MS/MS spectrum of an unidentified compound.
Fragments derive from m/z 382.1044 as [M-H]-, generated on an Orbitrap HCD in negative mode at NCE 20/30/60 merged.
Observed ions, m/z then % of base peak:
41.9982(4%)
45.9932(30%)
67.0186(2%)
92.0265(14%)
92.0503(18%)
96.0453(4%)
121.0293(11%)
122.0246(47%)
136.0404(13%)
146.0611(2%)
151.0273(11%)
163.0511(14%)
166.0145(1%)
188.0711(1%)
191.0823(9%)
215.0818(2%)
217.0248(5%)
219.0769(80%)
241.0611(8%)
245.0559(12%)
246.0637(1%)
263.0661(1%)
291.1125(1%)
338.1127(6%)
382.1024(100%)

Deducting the [M-H]- adduct from the precursor gives 382.1044 + 1.0073 = 383.1117 Da.
65 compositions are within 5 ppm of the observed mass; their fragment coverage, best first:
C19H17N3O6 -0.2 ppm, 100%
C17H19F2N3O3S +0.4 ppm, 100%
C11H21N5O8S +1.5 ppm, 100%
C14H18ClN7O4 +2.1 ppm, 100%
C13H18N7O5P +2.5 ppm, 100%
Coverage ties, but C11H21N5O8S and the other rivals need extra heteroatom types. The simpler C19H17N3O6 is right (-0.2 ppm; RDBE 13).
How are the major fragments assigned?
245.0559 C12H9N2O4-, loss of C7H7NO2
219.0769 C11H11N2O3-, loss of C8H5NO3
163.0511 C8H7N2O2-, loss of C11H9NO4
136.0404 C7H6NO2-, loss of C12H10N2O4
122.0246 C6H4NO2-, loss of C13H12N2O4
92.0503 C6H6N-, loss of C13H10N2O6
45.9932 NO2-, loss of C19H16N2O4
For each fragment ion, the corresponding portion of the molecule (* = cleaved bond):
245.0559 *C(=O)C1CCCN1C(=O)c1ccc([N+](=O)[O-])cc1
219.0769 *C1CCCN1C(=O)c1ccc([N+](=O)[O-])cc1
136.0404 *Nc1ccccc1C(=O)O
122.0246 *c1ccc([N+](=O)[O-])cc1
What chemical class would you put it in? Benzenoids > Benzene and substituted derivatives > Benzoic acids and derivatives
Compound: 2-[[1-(4-nitrobenzoyl)pyrrolidine-2-carbonyl]amino]benzoic acid. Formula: C19H17N3O6. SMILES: O=C(O)c1ccccc1NC(=O)C1CCCN1C(=O)c1ccc([N+](=O)[O-])cc1.
